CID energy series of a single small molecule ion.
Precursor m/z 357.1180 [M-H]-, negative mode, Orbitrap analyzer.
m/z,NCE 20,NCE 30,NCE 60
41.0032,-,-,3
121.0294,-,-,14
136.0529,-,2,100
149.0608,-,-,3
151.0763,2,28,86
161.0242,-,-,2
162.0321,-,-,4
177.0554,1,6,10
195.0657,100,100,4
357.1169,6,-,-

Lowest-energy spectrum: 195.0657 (C10H11O4-) on top. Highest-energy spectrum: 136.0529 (C8H8O2-) on top.
1. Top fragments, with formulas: 195.0657 C10H11O4-; 151.0763 C9H11O2-; 136.0529 C8H8O2-; 121.0294 C7H5O2-
2. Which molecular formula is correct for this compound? C16H22O9
3. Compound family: Carbohydrates and carbohydrate conjugates
4. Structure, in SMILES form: COc1ccc(CCC(=O)O)c(OC2OC(CO)C(O)C(O)C2O)c1
